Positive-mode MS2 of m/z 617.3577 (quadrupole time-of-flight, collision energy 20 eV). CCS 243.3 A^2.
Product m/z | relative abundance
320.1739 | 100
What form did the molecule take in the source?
[2M+Na]+
Molecular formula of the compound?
C18H23N3O
